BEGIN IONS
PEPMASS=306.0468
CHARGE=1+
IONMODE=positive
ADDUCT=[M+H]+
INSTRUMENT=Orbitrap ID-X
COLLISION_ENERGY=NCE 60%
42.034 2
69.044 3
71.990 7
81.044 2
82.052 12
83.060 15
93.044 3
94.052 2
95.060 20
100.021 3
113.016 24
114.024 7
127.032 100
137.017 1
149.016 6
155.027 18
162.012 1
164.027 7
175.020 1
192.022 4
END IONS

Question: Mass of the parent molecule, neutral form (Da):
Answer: 305.0405
Question: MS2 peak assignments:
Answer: 155.027 C6H7N2OS+, 127.032 C5H7N2S+, 113.016 C4H5N2S+
Question: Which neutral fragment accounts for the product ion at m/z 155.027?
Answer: C6H5N3S
Question: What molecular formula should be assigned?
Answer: C12H11N5OS2
Question: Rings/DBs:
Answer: 10
Question: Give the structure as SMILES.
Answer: Cn1ccnc1SCC(=O)Nc1cccc2nsnc12
Question: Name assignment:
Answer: N-(2,1,3-benzothiadiazol-4-yl)-2-[(1-methyl-1H-imidazol-2-yl)sulfanyl]acetamide
